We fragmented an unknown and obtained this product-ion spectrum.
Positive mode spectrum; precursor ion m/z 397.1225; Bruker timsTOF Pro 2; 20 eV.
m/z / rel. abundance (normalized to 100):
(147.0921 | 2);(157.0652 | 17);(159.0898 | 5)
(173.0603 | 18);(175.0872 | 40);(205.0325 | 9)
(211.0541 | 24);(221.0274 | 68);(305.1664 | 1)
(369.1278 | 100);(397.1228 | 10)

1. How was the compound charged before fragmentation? [M+H]+
2. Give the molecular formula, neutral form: C21H20N2O4S
3. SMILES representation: COc1ccc(S(=O)(=O)N2CCNC(=O)C2c2ccccc2)c2ccccc12
